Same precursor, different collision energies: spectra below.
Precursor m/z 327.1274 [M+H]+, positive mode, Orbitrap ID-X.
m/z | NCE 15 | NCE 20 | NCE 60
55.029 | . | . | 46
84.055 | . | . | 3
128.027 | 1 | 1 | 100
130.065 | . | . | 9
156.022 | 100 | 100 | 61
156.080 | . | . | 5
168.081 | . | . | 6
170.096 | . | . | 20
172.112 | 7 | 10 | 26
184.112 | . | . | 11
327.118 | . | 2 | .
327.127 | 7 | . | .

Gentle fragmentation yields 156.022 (C5H6N3OS+) as the main ion, while stronger fragmentation makes 128.027 (C4H6N3S+) the main ion.
- Major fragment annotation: 184.112 C13H14N+; 172.112 C12H14N+; 170.096 C12H12N+; 156.022 C5H6N3OS+; 128.027 C4H6N3S+
- What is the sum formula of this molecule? C17H18N4OS
- Propose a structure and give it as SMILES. c1cccc2c3c(n(C(=O)CSc4nncn4C)c12)CCCC3
